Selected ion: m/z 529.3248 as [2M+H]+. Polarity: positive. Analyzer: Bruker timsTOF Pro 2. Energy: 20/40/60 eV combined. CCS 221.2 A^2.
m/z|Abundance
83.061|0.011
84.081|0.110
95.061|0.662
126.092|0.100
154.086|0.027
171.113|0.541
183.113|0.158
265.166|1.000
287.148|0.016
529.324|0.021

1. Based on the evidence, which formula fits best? C13H20N4O2
2. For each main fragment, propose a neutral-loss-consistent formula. 265.166 C13H21N4O2+; 171.113 C8H15N2O2+; 95.061 C5H7N2+
3. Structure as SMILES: CC(=O)N1CCC(C)(C(=O)NCc2c[nH]nc2C)C1
4. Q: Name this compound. 1-acetyl-3-methyl-N-[(3-methyl-1H-pyrazol-4-yl)methyl]pyrrolidine-3-carboxamide
